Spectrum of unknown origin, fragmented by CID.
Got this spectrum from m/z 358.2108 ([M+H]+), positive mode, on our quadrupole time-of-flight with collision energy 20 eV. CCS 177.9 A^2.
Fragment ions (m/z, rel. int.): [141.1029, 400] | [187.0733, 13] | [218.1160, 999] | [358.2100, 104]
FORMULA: C18H26F3N3O
SMILES: CN(C(=O)NCC1CCNCC1)C(C)Cc1ccccc1C(F)(F)F
